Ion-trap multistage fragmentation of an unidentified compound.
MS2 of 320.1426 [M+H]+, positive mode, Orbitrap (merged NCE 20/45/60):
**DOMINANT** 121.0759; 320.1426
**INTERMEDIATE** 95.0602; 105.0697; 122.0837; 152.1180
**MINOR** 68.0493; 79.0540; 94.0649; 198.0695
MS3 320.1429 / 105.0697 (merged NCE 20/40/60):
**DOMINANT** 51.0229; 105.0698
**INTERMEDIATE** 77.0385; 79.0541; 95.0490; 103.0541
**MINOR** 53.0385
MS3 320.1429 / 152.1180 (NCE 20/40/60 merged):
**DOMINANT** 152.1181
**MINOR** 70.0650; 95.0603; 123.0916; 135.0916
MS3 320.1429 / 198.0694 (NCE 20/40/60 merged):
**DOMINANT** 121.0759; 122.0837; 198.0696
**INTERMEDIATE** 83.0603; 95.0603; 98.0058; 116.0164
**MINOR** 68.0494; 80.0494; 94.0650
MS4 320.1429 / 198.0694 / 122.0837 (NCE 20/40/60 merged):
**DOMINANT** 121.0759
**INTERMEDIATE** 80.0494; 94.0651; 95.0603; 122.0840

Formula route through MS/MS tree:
C16H22N3O2S+, minus C8H13N3O2S gives C8H9+
C16H22N3O2S+, minus C8H8O2S gives C8H14N3+
C16H22N3O2S+, minus C8H10O gives C8H12N3OS+, minus CH2NOS gives C7H10N2+
1. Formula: C16H21N3O2S
2. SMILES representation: O=S(=O)(CCc1ccccc1)N1CC(Cn2cc(C)cn2)C1
